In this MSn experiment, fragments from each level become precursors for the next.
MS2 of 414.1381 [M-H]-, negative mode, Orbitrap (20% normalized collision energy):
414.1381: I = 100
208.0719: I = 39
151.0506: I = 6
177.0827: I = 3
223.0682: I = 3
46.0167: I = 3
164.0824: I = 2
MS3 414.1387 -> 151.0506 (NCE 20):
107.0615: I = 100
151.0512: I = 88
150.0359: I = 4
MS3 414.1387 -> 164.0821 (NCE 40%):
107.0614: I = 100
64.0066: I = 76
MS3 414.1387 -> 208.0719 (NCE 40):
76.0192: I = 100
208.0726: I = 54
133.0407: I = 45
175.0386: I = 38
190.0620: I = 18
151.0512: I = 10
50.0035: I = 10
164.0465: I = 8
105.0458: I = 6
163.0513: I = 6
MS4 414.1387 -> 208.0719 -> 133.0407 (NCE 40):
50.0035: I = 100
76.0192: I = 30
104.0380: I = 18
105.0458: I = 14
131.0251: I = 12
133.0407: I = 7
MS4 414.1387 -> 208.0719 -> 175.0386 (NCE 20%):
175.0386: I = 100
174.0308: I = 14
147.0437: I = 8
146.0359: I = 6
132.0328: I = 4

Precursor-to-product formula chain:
C20H18F2N5O3- -(C12H8F2N2O2)-> C8H10N3O-
Which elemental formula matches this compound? C20H19F2N5O3
Candidate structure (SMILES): Cn1c(=O)c2cc(C(=O)NC3CCN(c4ccc(F)cc4F)C3)cnc2n(C)c1=O
